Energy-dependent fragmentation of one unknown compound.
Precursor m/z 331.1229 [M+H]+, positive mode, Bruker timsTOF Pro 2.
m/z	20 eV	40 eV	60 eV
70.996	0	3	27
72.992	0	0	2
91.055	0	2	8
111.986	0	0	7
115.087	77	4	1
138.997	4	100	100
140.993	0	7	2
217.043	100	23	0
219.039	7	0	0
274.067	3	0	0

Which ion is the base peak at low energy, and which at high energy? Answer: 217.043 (C11H9N2OS+) and 138.997 (C5H3N2OS+), respectively.
FRAGMENTS	217.043 C11H9N2OS+, 138.997 C5H3N2OS+, 115.087 C5H11N2O+
FORMULA	C16H18N4O2S
SMILES	c1cccc(Cc2csc(NC(=O)NCC(=O)NC3CC3)n2)c1
